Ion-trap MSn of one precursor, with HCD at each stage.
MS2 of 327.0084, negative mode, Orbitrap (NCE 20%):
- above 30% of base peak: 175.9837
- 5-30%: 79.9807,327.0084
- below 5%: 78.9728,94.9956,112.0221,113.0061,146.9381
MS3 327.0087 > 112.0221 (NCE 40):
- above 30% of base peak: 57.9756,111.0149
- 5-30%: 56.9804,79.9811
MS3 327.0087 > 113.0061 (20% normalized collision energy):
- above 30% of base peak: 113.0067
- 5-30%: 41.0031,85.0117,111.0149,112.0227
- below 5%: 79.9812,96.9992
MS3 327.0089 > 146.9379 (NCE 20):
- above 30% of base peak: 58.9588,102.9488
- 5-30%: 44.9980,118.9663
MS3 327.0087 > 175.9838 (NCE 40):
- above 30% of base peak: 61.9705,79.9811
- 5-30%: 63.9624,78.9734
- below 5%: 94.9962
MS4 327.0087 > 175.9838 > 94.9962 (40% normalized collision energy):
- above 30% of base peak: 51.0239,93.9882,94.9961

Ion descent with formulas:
C10H10F3N2O3S2- -(C5H4F3NO)-> C5H6NO2S2- -(H3NO2S)-> C5H3S-
ADDUCT	[M-H]-
FORMULA	C10H11F3N2O3S2
SMILES	NS(=O)(=O)c1ccc(CC(=O)NC2(C(F)(F)F)CC2)s1
